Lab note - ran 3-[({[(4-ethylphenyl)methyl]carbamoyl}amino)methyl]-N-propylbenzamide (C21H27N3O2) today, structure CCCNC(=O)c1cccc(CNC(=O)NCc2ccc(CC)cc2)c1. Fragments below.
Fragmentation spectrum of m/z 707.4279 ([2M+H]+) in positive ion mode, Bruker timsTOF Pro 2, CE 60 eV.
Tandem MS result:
Peak m/z,I(rel),ion
91.0550,0.07,C7H7+
117.0704,0.04,C9H9+
119.0861,1.00,C9H11+
177.0661,0.03,C9H9N2O2+
219.1132,0.18,C12H15N2O2+
236.1403,0.02,C12H18N3O2+
295.1453,0.02,C18H19N2O2+
CCS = 265.2
